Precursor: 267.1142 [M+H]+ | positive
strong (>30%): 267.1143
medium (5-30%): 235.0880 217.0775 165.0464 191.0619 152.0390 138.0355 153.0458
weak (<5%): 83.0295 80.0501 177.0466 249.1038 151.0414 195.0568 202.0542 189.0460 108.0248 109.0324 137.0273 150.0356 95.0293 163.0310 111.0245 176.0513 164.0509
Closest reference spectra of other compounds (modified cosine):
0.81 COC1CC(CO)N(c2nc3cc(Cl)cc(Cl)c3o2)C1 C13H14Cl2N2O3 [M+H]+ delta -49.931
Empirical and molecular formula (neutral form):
C13H15FN2O3
Give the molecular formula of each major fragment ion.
235.0880 C12H12FN2O2+, 217.0775 C12H10FN2O+, 165.0464 C8H6FN2O+
Which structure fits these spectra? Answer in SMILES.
c1ccc(F)c2nc(N3CC(O)CC3COC)oc12
MS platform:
Bruker timsTOF Pro 2
Energy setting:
20/40/60 eV combined
CCS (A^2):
155.2
